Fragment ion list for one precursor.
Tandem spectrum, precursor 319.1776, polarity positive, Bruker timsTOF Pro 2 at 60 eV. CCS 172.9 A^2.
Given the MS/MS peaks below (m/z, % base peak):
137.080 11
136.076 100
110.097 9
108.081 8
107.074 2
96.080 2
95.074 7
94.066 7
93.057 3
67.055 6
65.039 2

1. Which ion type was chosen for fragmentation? [M+H]+
2. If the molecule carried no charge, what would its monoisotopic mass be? 318.1692
3. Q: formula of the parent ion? C16H23N4O3+
4. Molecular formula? C16H22N4O3
5. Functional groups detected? amide; pyrazole
6. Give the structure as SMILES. Cc1cc(C(=O)NC2COCC2Oc2cnn(C)c2)c(C)n1C
